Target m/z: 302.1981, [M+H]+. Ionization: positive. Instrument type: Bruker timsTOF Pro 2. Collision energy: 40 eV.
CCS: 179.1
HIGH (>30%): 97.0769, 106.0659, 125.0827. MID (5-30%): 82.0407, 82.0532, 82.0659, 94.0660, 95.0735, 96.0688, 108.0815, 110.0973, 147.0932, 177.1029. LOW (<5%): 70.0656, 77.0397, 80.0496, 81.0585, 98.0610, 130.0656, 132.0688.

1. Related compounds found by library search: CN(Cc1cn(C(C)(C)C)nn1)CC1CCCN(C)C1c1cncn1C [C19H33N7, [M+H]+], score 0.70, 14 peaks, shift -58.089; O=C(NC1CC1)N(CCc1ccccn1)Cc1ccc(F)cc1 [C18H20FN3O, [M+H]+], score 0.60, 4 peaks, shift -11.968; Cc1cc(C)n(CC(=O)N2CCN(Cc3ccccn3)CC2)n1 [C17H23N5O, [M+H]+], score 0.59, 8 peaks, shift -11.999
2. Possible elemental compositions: C8H25ClFN9 (+0.9 ppm), C16H23N5O (+1.9 ppm), C10H25F2N5O3 (-5.7 ppm), C15H27NO5 (+6.3 ppm); 10 CHNOPSFCl formulas within 10 ppm
3. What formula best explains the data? C16H23N5O
4. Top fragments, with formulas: 125.0827 C5H9N4+; 106.0659 C7H8N+; 82.0407 C3H4N3+
5. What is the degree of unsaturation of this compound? 8
6. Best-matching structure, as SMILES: c1ccccc1NC(=O)CN(C)Cc1cn(C(C)(C)C)nn1
